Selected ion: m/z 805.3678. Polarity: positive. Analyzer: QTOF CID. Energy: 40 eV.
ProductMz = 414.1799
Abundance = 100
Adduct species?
[2M+Na]+
Elemental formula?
C23H25N3O3
